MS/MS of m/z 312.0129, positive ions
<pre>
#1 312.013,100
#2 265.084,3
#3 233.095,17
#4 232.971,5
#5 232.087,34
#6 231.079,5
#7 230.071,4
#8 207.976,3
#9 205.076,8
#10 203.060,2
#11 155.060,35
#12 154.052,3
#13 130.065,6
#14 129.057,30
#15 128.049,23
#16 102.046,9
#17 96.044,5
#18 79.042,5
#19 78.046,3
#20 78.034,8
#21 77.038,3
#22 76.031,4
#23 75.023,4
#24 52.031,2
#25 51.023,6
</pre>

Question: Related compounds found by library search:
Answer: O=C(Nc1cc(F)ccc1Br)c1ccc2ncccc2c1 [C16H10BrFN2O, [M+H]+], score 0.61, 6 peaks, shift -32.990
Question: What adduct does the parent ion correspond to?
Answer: [M+H]+
Question: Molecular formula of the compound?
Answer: C15H10BrN3
Question: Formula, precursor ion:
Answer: C15H11BrN3+
Question: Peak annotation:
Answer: 233.095 C15H11N3+, 232.087 C15H10N3+, 155.060 C10H7N2+, 79.042 C5H5N+, 78.034 C5H4N+
Question: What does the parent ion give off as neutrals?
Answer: Br (a bromine radical) to 233.095, BrH (hydrogen bromide) to 232.087
Question: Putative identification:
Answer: 4'-Bromo-2,2':6',2''-terpyridine
Question: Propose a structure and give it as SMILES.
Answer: Brc1cc(-c2ccccn2)nc(-c2ccccn2)c1
Question: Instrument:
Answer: Orbitrap ID-X, MSn scans merged into one pseudo-MS2
Question: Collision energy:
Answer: NCE 20/40/60/75 merged
